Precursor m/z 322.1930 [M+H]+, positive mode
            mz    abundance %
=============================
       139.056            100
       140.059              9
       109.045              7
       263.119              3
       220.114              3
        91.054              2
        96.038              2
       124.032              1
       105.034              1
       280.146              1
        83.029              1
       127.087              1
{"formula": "C17H24FN3O2", "precursor_ion": "C17H25FN3O2+", "fragments": "263.119 C14H16FN2O2+, 220.114 C13H15FNO+, 139.056 C8H8FO+, 109.045 C7H6F+", "smiles": "COc1cccc(CN2CCC3C(C2)NC(=O)N3C(C)C)c1F", "instrument": "Bruker timsTOF Pro 2", "collision_energy": "40 eV", "ccs": "173.2"}
